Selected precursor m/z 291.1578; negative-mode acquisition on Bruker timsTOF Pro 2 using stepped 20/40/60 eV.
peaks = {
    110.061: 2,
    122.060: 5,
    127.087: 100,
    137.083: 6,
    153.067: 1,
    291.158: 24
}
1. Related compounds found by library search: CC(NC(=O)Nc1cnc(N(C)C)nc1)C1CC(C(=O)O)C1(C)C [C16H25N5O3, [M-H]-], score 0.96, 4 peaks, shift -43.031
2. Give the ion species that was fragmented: [M-H]-
3. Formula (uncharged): C13H20N6O2
4. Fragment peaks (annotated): 137.083 C6H9N4-; 127.087 C6H11N2O-; 122.060 C7H8NO-
5. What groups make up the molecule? amide; urea; piperidine; pyrimidine
6. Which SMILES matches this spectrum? c1(NC(=O)N2CCCC(C(N)=O)C2)cnc(N(C)C)nc1
